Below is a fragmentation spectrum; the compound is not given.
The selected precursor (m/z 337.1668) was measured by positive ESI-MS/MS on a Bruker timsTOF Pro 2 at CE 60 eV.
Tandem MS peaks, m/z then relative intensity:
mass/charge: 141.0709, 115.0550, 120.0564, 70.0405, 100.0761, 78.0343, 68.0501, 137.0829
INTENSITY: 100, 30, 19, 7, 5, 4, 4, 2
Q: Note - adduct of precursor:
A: [M+H]+
Q: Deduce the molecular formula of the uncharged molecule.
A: C19H20N4O2
Q: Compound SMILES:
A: COC1CC(c2ncn[nH]2)N(C(=O)Cc2cccc3ccccc23)C1
